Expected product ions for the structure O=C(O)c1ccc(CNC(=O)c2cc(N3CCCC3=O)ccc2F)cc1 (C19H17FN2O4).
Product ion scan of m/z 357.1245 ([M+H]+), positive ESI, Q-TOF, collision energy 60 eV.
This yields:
dominant (30-100%): [107.0494]
intermediate (5-30%): [77.0386,89.0386,122.0405,135.0450,150.0355,178.0671,206.0621]
minor (0-5%): [79.0542,91.0542,109.0449,130.0657]
